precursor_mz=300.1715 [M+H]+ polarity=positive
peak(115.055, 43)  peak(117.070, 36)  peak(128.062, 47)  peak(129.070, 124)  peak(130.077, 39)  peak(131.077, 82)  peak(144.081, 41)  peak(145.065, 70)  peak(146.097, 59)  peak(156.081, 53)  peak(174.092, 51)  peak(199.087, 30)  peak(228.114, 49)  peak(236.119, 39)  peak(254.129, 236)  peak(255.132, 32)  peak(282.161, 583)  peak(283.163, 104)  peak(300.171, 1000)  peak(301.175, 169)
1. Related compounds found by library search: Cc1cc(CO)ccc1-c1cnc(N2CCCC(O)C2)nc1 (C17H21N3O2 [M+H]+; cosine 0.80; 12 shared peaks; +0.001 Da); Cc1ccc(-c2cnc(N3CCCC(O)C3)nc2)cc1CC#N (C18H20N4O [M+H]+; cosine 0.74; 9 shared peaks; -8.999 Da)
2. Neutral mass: 299.1634
3. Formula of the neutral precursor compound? C17H21N3O2
4. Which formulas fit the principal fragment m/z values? 282.161 C17H20N3O+; 254.129 C15H16N3O+; 236.119 C15H14N3+; 228.114 C13H14N3O+; 199.087 C12H11N2O+
5. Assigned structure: Cc1ccc(-c2cnc(N3CCCC(O)C3)nc2)c(CO)c1
6. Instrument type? Bruker timsTOF Pro 2
7. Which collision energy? stepped 20/40/60 eV
8. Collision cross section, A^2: 173.2
